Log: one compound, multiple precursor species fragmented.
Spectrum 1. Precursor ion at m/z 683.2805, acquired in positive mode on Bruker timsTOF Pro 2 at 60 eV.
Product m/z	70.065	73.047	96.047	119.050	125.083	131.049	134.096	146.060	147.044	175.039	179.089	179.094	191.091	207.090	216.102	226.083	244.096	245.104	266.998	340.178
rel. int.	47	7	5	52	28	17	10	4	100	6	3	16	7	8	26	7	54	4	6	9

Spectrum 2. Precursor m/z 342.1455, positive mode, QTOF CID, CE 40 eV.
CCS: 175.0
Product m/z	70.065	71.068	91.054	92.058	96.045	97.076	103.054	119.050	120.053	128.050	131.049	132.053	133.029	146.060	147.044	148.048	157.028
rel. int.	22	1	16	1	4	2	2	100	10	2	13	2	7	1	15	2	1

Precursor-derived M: 341.1366 from 683.2805 as [2M+H]+, 341.1382 from 342.1455 as [M+H]+.
Anyone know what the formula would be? C18H19N3O4
Give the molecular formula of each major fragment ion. from the [2M+H]+ precursor, 244.096 C14H14NO3+, 216.102 C13H14NO2+, 147.044 C9H7O2+, 119.050 C8H7O+, 70.065 C4H8N+
Inferred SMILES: c1(CC)nc(C2CCCN2C(=O)C2Cc3ccccc3C(=O)O2)no1
